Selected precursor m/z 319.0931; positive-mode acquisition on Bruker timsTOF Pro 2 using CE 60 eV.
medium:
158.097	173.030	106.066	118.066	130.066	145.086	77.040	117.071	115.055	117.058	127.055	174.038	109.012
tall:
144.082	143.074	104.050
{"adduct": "[M+H]+", "formula": "C13H16F2N2O3S", "fragments": "173.030 C7H8FNOS+, 118.066 C8H8N+, 117.058 C8H7N+", "rdbe": "6", "groups": "amide; sulfone; aniline nitrogen; benzene ring; pyrrolidine", "smiles": "NC(=O)CC1CCN(c2ccccc2S(=O)(=O)C(F)F)C1"}
